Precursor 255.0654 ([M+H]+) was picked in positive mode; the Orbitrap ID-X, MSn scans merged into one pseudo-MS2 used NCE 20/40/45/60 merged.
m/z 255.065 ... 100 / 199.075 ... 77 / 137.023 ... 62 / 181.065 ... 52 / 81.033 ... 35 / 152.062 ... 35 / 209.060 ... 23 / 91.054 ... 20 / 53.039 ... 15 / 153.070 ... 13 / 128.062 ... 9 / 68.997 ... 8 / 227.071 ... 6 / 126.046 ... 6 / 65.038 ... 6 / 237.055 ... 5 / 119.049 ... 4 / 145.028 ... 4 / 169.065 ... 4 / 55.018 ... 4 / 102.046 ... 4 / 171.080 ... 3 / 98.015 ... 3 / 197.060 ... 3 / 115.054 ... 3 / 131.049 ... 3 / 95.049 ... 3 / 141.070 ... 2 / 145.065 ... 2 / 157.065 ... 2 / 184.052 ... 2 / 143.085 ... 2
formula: C15H10O4
fragments: 209.060 C14H9O2+, 199.075 C13H11O2+, 181.065 C13H9O+, 137.023 C7H5O3+, 81.033 C5H5O+
groups: ketone, phenol, benzene ring
smiles: c12cc(O)ccc1C(=O)C(=Cc1ccc(O)cc1)O2
name: Hispidol
main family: Fabaceae
